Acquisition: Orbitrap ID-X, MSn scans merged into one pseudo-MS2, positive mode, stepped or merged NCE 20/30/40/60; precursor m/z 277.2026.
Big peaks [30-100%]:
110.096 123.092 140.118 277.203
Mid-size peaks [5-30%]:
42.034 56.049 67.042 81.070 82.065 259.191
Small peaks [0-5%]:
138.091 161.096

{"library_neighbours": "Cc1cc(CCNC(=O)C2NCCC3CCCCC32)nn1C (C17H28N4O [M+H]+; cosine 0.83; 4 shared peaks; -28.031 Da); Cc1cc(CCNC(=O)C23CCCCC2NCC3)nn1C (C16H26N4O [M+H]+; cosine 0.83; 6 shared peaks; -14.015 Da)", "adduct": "[M+H]+", "formula": "C15H24N4O", "groups": "amide; secondary amine; pyrrolidine; pyrazole", "smiles": "Cc1cc(CCNC(=O)C23CCCC2NCC3)nn1C", "name": "rac-(3aR,6aS)-N-[2-(1,5-dimethyl-1H-pyrazol-3-yl)ethyl]-octahydrocyclopenta[b]pyrrole-3a-carboxamide"}
